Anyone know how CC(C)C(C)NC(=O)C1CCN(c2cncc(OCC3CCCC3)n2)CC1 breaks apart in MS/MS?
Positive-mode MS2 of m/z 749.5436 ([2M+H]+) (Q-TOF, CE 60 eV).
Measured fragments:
178.096,4 (C9H12N3O+)
206.092,69 (C10H12N3O2+)
207.091,3
288.174,16
293.200,56
375.274,100 (C21H35N4O2+)
CCS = 293.2
